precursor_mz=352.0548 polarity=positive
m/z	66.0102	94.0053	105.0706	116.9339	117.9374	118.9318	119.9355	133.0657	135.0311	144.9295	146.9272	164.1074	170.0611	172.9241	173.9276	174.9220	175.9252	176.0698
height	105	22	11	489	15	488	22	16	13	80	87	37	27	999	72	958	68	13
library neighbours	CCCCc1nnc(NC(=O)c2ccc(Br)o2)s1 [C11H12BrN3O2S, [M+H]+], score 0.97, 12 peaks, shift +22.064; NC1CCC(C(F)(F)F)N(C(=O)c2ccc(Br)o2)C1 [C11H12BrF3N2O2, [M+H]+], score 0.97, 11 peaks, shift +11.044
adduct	[M+H]+
formula	C16H18BrNO3
precursor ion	C16H19BrNO3+
groups	amide; methoxy; benzene ring; furan; aryl bromide
smiles	COc1ccc(C(C)(C)C)cc1NC(=O)c1ccc(Br)o1
instrument	Bruker timsTOF Pro 2
collision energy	60 eV
ccs	176.9
